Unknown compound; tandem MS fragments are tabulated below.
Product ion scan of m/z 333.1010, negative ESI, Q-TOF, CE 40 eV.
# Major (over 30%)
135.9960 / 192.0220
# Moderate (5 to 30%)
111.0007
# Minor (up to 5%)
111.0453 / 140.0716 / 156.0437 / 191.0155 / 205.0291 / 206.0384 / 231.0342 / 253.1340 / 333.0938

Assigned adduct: [M-H]-. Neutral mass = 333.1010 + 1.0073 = 334.1083 Da.
Formula: C17H19ClN2O3, -0.4 ppm, RDBE 9 (one of 80 candidates at 10 ppm).
Main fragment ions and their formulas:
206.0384 C11H9ClNO-, loss of C6H9NO2
192.0220 C10H7ClNO-, loss of C7H11NO2
111.0007 C6H4Cl-, loss of C11H14N2O3
Rough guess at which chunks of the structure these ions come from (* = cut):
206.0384 *Cc1nc(C)c(-c2ccc(Cl)cc2)o1
192.0220 *c1nc(C)c(-c2ccc(Cl)cc2)o1
111.0007 *c1ccc(Cl)cc1
Best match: Cc1nc(CN2CCCCC2C(=O)O)oc1-c1ccc(Cl)cc1 [C17H19ClN2O3]
Spatial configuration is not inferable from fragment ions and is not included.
